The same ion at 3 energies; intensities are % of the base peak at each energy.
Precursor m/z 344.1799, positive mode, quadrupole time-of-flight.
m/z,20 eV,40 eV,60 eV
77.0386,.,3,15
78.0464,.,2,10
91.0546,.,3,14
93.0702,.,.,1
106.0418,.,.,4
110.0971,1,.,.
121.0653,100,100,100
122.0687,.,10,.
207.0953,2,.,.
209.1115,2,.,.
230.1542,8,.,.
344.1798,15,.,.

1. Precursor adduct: [M+H]+
2. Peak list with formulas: 121.0653 C8H9O+, 91.0546 C7H7+, 78.0464 C6H6+, 77.0386 C6H5+
3. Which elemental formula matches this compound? C19H25N3OS
4. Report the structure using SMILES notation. COc1ccc(CN(Cc2nccs2)C2CC23CCNCC3)cc1
